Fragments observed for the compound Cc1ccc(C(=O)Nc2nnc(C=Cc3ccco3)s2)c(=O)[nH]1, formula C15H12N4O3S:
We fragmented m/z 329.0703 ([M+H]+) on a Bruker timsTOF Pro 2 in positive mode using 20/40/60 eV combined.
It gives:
strong (>30%): 136.0401 [C7H6NO2+] 194.0390 [C8H8N3OS+] 329.0705 [C15H13N4O3S+]
medium (5-30%): 80.0504 [C5H6N+] 108.0452 [C6H6NO+] 166.0441 [C7H8N3S+]
weak (<5%): 119.0374 124.0220 152.0174 165.0362
